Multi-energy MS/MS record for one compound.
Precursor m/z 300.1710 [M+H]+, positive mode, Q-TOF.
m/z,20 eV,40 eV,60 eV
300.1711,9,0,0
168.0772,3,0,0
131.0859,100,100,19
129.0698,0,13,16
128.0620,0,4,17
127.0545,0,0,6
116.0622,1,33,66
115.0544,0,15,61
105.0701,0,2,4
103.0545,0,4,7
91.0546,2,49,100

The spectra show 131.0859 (C10H11+) as the strongest signal at low energy, with 91.0546 (C7H7+) taking its place at high energy.
Question: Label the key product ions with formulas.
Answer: 131.0859 C10H11+, 129.0698 C10H9+, 128.0620 C10H8+, 116.0622 C9H8+, 115.0544 C9H7+, 91.0546 C7H7+
Question: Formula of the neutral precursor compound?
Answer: C17H21N3O2
Question: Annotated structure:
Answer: C1CN(Cc2cccc(C3CC3)c2)CC2CNC(=O)C(=O)N12
